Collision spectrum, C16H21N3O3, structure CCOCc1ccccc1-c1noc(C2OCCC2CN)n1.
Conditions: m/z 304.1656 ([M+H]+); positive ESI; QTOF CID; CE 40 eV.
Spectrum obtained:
68.049 5 C4H6N+
69.033 4 C4H5O+
71.049 16 C4H7O+
77.038 3 C6H5+
78.033 5
81.033 3 C5H5O+
82.029 3
83.049 9 C5H7O+
96.044 10
104.050 18
105.057 3
116.050 15
117.058 6
131.061 100 C8H7N2+
132.044 20
133.076 17 C8H9N2+
145.076 12 C9H9N2+
149.070 6 C8H9N2O+
159.057 3 C9H7N2O+
160.087 4
Collision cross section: 168.2
